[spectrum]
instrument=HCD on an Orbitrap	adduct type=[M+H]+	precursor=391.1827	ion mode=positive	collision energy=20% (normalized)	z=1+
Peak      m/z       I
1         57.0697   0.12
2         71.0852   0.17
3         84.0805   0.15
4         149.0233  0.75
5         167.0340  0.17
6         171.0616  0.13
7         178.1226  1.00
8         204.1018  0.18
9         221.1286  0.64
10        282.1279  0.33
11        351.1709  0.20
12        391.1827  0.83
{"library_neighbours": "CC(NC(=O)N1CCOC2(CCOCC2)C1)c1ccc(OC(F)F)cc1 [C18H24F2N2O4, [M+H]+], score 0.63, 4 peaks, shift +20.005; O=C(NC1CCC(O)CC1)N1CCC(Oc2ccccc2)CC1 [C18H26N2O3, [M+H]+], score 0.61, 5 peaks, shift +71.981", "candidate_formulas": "C21H24F2N2O3 (-0.2 ppm), C15H26N4O8 (+0.9 ppm), C10H31N8O2PS2 (+1.3 ppm), C14H31ClN2O8 (-3.8 ppm); 53 CHNOPSFCl formulas within 5 ppm", "formula": "C21H24F2N2O3", "smiles": "O=C(NC(C)c1cccc(OC(F)F)c1)N1CCC(c2ccc(O)cc2)CC1"}
